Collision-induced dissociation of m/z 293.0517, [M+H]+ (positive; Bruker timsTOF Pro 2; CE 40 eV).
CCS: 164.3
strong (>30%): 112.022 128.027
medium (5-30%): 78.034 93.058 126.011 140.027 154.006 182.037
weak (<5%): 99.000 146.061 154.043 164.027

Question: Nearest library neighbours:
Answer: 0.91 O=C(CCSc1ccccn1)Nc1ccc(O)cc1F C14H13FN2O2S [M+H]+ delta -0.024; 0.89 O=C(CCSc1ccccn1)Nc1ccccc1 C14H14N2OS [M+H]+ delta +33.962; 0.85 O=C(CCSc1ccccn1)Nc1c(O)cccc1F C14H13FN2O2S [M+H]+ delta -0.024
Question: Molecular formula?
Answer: C14H13ClN2OS
Question: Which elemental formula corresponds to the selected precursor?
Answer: C14H14ClN2OS+
Question: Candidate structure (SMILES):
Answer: O=C(CCSc1ccccn1)Nc1ccccc1Cl
Question: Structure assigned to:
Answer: N-(2-chlorophenyl)-3-(pyridin-2-ylsulfanyl)propanamide
